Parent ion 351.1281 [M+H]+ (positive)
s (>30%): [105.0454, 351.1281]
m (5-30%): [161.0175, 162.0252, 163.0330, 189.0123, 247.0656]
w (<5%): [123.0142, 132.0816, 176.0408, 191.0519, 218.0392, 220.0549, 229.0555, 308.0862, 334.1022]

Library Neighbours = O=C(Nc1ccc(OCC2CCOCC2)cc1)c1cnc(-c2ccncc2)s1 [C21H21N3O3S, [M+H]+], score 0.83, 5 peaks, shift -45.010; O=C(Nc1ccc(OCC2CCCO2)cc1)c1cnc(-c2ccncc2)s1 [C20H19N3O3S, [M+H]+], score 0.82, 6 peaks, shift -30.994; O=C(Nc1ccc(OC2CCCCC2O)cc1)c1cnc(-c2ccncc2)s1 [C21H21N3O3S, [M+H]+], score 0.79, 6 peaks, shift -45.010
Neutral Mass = 350.1201
Candidate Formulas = C11H20ClFN8S (+1.2 ppm), C19H18N4OS (+2.0 ppm), C13H18ClF3N6 (-7.2 ppm); 93 CHNOPSFCl formulas within 10 ppm
Formula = C19H18N4OS
Precursor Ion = C19H19N4OS+
Fragments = 247.0656 C11H11N4OS+, 189.0123 C9H5N2OS+, 163.0330 C8H7N2S+, 162.0252 C8H6N2S+, 161.0175 C8H5N2S+
Rdbe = 13
Smiles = NC1CN(C(=O)c2cnc(-c3ccncc3)s2)CC1c1ccccc1
Instrument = Bruker timsTOF Pro 2
Collision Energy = stepped 20/40/60 eV
Ccs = 195.4
